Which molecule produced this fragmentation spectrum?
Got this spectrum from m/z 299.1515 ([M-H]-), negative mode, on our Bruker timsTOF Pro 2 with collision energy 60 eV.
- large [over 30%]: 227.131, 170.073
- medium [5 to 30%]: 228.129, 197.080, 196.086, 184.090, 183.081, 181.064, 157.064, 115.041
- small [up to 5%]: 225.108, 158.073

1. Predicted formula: C16H20N4O2
2. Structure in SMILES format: O=C(O)CCN1CCC(c2nc(-c3ccccc3)n[nH]2)CC1
3. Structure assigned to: 3-[4-(3-phenyl-1H-1,2,4-triazol-5-yl)piperidin-1-yl]propanoic acid
